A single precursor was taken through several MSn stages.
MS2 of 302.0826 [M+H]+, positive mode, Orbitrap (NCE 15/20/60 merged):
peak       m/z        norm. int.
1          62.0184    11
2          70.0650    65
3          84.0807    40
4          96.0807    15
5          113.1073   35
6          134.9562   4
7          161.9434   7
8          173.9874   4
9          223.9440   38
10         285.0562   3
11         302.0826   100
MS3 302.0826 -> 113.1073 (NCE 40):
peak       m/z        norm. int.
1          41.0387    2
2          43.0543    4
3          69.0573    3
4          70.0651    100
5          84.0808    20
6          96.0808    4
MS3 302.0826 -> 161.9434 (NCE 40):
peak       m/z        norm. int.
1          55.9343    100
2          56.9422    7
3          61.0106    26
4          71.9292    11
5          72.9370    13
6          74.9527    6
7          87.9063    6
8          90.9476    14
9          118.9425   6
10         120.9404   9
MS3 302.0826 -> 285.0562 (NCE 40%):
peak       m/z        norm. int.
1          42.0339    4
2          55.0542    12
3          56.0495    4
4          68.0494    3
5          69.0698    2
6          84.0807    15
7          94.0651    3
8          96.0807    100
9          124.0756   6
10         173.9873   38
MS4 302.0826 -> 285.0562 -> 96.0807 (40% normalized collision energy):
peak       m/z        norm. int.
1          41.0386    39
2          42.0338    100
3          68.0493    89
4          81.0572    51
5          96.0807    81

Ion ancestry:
C13H18Cl2N3O+ -(C7H5Cl2NO)-> C6H13N2+
C13H18Cl2N3O+ -(H3N)-> C13H15Cl2N2O+ -(C7H5Cl2NO)-> C6H10N+
1. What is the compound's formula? C13H17Cl2N3O
2. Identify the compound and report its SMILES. NCC1CCN(CC(=O)Nc2cc(Cl)ccc2Cl)C1
